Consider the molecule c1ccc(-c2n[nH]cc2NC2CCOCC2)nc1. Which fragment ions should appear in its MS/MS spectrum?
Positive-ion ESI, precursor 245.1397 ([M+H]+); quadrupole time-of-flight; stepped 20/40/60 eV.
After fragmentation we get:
78.035,0.04 <C5H4N+>
89.039,0.02
91.054,0.02
92.051,0.04
93.058,0.04
105.045,0.05 <C6H5N2+>
106.066,0.09
107.062,0.08 <C6H7N2+>
117.046,0.02 <C7H5N2+>
117.058,0.16
119.062,0.03 <C7H7N2+>
134.072,0.04 <C7H8N3+>
146.072,0.04 <C8H8N3+>
161.083,0.60 <C8H9N4+>
173.083,0.71 <C9H9N4+>
245.140,1.00 <C13H17N4O+>
Collision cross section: 152.3
